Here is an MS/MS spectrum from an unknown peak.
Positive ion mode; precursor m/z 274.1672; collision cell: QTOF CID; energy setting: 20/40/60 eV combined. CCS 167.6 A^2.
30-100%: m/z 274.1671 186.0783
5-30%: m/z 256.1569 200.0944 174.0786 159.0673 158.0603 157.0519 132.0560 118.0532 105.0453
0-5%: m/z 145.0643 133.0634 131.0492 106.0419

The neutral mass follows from [M+H]+ as 274.1672 - 1.0073 = 273.1599 Da.
Mass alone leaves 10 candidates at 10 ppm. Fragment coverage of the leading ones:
C11H20FN5O2 -0.7 ppm, 8%
C12H24N3O2P -2.5 ppm, 6%
C14H19N5O +3.5 ppm, 97%
C9H19F4N5 +8.3 ppm, 18%
C13H23NO5 +8.4 ppm, 4%
Assigning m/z 256.1569 as C14H18N5+ works for C14H19N5O; the same peak has no subformula in C9H19F4N5.
Given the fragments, C14H19N5O is the most plausible formula (+3.5 ppm; RDBE 8).
So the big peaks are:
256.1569 C14H18N5+, loss of water (H2O)
200.0944 C10H10N5+, loss of C4H10O
186.0783 C9H8N5+, loss of C5H12O
159.0673 C8H7N4+, loss of C6H13NO
157.0519 C8H5N4+, loss of C6H15NO
Pretty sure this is CC(C)(C)C(O)CNc1nccc(-c2cnccn2)n1 - formula checks out as C14H19N5O.
